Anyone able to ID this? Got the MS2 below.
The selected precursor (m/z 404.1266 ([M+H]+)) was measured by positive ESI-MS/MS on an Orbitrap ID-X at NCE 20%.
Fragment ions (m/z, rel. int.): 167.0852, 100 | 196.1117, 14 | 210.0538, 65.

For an [M+H]+ ion, the uncharged species has mass 404.1266 - 1.0073 = 403.1193 Da.
79 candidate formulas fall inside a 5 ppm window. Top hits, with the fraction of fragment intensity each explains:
C20H14FN7O2 +0.1 ppm, 100%
C12H15F6N7O2 +0.5 ppm, 100%
C22H18ClN5O -1.6 ppm, 100%
Coverage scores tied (C22H18ClN5O, C20H14FN7O2); formula set to C22H18ClN5O (-1.6 ppm, RDBE 16).
Reading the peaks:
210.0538 C8H9ClN5+, loss of C14H10O
196.1117 C14H14N+, loss of C8H5ClN4O
167.0852 C13H11+, loss of C9H8ClN5O
Fragment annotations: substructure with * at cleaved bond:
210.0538 *NCc1nnnn1-c1ccc(Cl)cc1
167.0852 *C(c1ccccc1)c1ccccc1
Our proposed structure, c1cc(-n2nnnc2CNC(=O)C(c2ccccc2)c2ccccc2)ccc1Cl, matches the formula C22H18ClN5O.
